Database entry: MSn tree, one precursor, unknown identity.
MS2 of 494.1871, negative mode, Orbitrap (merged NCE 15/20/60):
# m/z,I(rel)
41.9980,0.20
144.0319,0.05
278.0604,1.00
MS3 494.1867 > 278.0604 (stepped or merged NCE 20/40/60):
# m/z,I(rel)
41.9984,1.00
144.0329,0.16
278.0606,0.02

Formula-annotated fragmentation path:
C25H28N5O4S- -(C13H16N2O)-> C12H12N3O3S-
Adduct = [M-H]-
Formula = C25H29N5O4S
Smiles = O=C(NCCCN1CCCc2ccccc21)c1nnc(-c2ccc(S(=O)(=O)N3CCCC3)cc2)o1
